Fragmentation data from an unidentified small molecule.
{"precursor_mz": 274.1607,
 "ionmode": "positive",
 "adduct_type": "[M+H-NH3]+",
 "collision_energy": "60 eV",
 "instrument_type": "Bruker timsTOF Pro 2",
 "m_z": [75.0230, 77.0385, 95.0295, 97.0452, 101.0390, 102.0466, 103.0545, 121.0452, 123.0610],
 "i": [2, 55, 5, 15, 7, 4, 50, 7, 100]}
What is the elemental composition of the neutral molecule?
C17H23FN2O
Report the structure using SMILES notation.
Cc1cc(F)ccc1CN(C)C(=O)C1CC2CC(N)C2C1
